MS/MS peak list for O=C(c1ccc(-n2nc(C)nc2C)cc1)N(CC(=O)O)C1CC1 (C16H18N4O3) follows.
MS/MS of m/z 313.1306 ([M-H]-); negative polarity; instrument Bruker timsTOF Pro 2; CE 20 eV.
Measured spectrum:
# over 30%
269.140 267.125 313.129
# 5 to 30%
172.087 214.098 241.148 226.087 239.130 186.103
# up to 5%
96.044 229.111
CCS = 190.4
